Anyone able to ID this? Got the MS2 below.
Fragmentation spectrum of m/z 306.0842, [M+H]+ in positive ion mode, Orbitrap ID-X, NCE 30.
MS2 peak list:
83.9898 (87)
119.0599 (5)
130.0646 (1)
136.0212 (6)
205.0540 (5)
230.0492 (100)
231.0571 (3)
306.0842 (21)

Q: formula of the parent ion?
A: C13H16N5S2+
Q: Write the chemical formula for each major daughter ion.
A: 230.0492 C10H8N5S+
Q: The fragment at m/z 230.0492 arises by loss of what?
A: C3H8S
Q: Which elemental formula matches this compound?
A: C13H15N5S2
Q: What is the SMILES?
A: CCCSCc1nnc2sc(-c3ccc(C)nc3)nn12
